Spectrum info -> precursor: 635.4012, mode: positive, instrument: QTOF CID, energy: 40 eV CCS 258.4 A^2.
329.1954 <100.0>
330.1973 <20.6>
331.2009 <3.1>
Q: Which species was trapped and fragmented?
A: [2M+Na]+
Q: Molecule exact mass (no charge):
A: 306.2056
Q: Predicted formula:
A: C16H26N4O2
